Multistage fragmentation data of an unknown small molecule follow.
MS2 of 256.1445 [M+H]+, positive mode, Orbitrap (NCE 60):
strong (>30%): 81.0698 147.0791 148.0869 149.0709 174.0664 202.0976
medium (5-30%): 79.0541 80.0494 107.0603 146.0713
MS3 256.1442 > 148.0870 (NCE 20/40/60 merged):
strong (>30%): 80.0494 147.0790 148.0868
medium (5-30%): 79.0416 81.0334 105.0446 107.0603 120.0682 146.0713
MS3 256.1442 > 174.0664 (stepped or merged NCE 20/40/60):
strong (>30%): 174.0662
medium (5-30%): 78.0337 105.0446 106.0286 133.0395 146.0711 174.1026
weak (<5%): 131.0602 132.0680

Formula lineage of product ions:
C15H18N3O+ -(C7H8O)-> C8H10N3+
C15H18N3O+ -(C6H10)-> C9H8N3O+
Q: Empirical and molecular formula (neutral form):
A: C15H17N3O
Q: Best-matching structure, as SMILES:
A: Cc1nc2ccc(NC(=O)C3CC4CC4C3)cc2[nH]1
